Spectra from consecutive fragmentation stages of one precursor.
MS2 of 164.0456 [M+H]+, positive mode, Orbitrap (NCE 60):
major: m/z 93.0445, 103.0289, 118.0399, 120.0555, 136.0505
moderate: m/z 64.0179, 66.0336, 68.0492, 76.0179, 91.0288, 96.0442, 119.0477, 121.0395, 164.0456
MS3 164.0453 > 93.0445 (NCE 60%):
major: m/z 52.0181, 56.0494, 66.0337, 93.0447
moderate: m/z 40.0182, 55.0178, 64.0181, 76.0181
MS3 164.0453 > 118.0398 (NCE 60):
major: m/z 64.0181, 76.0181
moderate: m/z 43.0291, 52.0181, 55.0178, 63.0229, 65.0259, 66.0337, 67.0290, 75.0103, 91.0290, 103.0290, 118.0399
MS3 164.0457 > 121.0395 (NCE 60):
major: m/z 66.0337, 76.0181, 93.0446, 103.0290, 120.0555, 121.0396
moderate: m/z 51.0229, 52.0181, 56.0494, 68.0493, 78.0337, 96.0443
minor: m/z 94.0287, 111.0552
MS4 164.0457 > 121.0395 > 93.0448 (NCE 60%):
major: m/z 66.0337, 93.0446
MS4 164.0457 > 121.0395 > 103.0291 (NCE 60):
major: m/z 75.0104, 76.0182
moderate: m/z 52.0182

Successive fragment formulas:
C7H6N3O2+ -(CH2O2)-> C6H4N3+
C7H6N3O2+ -(CHNO)-> C6H5N2O+ -(CO)-> C5H5N2+
C7H6N3O2+ -(CHNO)-> C6H5N2O+ -(H2O)-> C6H3N2+
Q: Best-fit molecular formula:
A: C7H5N3O2
Q: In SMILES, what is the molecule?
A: O=C(O)c1cnc2nc[nH]c2c1
Q: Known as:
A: 3H-IMIDAZO[4,5-B]PYRIDINE-6-CARBOXYLIC ACID
